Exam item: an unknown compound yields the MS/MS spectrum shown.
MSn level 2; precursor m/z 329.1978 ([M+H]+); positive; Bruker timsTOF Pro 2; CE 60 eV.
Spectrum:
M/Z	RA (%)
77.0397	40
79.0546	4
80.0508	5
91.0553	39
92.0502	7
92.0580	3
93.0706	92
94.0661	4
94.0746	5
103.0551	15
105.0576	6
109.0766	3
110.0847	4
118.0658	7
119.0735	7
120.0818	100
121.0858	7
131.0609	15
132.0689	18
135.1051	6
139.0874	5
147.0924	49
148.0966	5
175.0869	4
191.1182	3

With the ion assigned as [M+H]+, the free molecule has mass 329.1978 - 1.0073 = 328.1905.
Candidate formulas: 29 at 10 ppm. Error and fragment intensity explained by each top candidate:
C15H25FN4O3 -1.7 ppm, 95%
C18H24N4O2 +1.8 ppm, 99%
C11H21FN10O +6.5 ppm, 96%
Rather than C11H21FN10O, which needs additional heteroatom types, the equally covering C18H24N4O2 is selected (+1.8 ppm, RDBE 9).
Which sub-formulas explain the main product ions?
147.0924 C9H11N2+, loss of C9H14N2O2
132.0689 C8H8N2+, loss of C10H17N2O2
131.0609 C8H7N2+, loss of C10H18N2O2
120.0818 C8H10N+, loss of C10H15N3O2
91.0553 C7H7+, loss of C11H18N4O2
Portions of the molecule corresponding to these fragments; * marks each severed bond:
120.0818 *c1cccc(C(C)C)n1
The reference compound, Cc1n[nH]c(C)c1C1COCCN1C(=O)c1cccc(C(C)C)n1, has the formula C18H24N4O2.
